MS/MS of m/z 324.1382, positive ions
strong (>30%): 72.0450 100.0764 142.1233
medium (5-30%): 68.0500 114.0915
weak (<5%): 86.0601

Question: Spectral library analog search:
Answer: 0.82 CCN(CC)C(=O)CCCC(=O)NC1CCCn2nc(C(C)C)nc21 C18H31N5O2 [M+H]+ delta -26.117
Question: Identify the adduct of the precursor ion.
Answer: [M+H]+
Question: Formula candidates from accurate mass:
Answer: C15H21N3O3S (+1.7 ppm), C12H20ClF2N5O (-4.7 ppm), C17H22ClNO3 (+6.5 ppm); 41 CHNOPSFCl formulas within 10 ppm
Question: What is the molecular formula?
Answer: C15H21N3O3S
Question: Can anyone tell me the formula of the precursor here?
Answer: C15H22N3O3S+
Question: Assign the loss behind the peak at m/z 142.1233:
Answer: C7H6N2O2S
Question: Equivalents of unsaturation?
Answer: 7
Question: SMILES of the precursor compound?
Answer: CCN(CC)C(=O)CCCNS(=O)(=O)c1ccccc1C#N
Question: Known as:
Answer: 4-(2-cyanobenzenesulfonamido)-N,N-diethylbutanamide
Question: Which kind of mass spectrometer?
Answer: Bruker timsTOF Pro 2
Question: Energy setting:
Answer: 60 eV
Question: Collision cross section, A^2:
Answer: 174.2
